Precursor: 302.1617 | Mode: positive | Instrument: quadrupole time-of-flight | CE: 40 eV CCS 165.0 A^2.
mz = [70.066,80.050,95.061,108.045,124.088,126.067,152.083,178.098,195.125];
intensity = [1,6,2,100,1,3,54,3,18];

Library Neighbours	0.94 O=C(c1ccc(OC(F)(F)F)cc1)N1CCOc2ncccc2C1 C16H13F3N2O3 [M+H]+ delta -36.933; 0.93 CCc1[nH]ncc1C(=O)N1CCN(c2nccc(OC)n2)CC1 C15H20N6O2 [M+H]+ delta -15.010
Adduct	[M+H]+
Neutral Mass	301.1539
Candidate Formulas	C15H19N5O2 (+1.8 ppm), C13H24N3O3P (-3.7 ppm), C10H19F4N5O (+6.1 ppm), C9H24ClN5O4 (+9.1 ppm), C12H23N5O2S (-9.4 ppm); 23 CHNOPSFCl formulas within 10 ppm
Formula	C15H19N5O2
Fragments	195.125 C9H15N4O+; 152.083 C7H10N3O+; 108.045 C6H6NO+
Rdbe	9
Smiles	c1(C)c[nH]cc1C(=O)N1CCN(c2nccc(OC)n2)CC1
Name	4-methoxy-2-[4-(4-methyl-1H-pyrrole-3-carbonyl)piperazin-1-yl]pyrimidine
